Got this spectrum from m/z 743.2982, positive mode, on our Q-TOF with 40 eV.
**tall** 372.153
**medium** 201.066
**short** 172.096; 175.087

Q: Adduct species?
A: [2M+H]+
Q: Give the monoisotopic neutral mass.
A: 371.1457
Q: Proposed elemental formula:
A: C17H20F3N3O3
Q: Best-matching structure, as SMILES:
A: CC(C)C(NC(=O)NCc1cc(=O)[nH]c2ccccc12)C(O)C(F)(F)F
